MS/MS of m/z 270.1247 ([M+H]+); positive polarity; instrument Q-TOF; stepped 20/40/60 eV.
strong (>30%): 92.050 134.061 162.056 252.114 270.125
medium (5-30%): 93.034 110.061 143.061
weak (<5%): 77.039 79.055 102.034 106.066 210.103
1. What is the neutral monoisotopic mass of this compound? 269.1164
2. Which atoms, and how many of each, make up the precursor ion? C15H16N3O2+
3. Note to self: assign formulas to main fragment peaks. 252.114 C15H14N3O+, 162.056 C9H8NO2+, 143.061 C9H7N2+, 134.061 C8H8NO+, 92.050 C6H6N+
4. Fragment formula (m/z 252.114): C15H14N3O+
5. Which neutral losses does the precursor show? H2O (water) to 252.114
6. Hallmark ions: 77.039 = phenyl
7. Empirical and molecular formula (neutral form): C15H15N3O2
8. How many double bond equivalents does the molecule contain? 10
9. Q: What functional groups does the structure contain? amide, benzene ring, pyridine
10. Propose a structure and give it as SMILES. CC(=O)Nc1cccc(C(=O)Nc2cccc(C)n2)c1
